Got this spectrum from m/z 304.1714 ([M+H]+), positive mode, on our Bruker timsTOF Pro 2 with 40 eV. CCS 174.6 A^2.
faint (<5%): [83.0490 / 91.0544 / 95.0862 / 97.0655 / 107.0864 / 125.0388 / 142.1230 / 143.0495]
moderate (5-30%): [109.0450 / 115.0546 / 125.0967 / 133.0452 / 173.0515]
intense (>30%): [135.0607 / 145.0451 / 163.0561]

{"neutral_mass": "303.1635", "precursor_ion": "C18H23FNO2+", "fragments": "163.0561 C10H8FO+, 145.0451 C10H6F+, 135.0607 C9H8F+, 125.0967 C8H13O+, 115.0546 C9H7+", "diagnostic_ions": "109.0450 = fluorobenzyl, 91.0544 = benzyl/tropylium", "formula": "C18H22FNO2", "rdbe": "8", "groups": "amide, benzene ring, aryl fluoride", "smiles": "CC1(C)C(NC(=O)C2CC2c2ccc(F)cc2)C2CCOC21"}
